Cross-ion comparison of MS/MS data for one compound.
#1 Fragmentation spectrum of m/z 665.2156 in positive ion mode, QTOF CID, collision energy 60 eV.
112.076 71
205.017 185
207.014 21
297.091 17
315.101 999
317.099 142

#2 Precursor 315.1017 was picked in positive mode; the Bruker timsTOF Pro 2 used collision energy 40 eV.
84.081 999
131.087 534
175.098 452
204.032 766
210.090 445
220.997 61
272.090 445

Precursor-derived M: 332.1042 from 665.2156 as [2M+H]+; 332.1050 from 315.1017 as [M+H-H2O]+.
Q: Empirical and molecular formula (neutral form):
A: C16H17ClN4O2
Q: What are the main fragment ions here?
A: from the [M+H-H2O]+ precursor, 204.032 C10H7ClN3+; 175.098 C9H11N4+; 84.081 C5H10N+
Q: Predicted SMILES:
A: O=C1CCCC(CNC(=O)c2ccn(-c3ccccc3Cl)n2)N1
